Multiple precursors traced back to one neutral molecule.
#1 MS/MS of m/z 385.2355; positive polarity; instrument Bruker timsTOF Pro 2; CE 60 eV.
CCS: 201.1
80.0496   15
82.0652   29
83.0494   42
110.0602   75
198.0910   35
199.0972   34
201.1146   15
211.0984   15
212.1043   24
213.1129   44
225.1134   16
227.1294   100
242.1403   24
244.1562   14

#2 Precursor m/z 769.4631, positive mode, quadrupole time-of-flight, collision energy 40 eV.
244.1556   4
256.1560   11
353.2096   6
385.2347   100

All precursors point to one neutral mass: 384.2282 from 385.2355 as [M+H]+, 384.2279 from 769.4631 as [2M+H]+.
What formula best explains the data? C20H28N6O2. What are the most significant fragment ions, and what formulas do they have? from the [M+H]+ precursor, 227.1294 C13H15N4+; 213.1129 C12H13N4+; 199.0972 C11H11N4+; 110.0602 C6H8NO+; 83.0494 C5H7O+. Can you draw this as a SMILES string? COCC1(C(=O)N2CCC(c3nccc(-c4cnn(C)c4)n3)CC2)CCNC1.
